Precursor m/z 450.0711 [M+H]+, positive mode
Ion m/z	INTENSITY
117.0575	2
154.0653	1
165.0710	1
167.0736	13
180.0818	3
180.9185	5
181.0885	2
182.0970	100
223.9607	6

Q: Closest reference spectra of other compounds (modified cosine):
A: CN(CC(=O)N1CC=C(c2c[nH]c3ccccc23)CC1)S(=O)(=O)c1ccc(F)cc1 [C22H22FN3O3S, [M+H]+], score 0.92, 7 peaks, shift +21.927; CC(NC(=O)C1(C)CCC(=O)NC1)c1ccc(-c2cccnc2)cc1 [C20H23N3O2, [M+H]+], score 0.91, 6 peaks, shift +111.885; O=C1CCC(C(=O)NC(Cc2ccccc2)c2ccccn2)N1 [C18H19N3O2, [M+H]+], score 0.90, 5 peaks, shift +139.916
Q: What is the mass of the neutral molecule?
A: 449.0635
Q: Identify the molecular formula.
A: C20H20ClN3O3S2
Q: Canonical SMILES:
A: CN(CC(=O)N1CC=C(c2c[nH]c3ccccc23)CC1)S(=O)(=O)c1ccc(Cl)s1
Q: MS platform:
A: Bruker timsTOF Pro 2
Q: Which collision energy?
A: 40 eV
Q: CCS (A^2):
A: 208.4
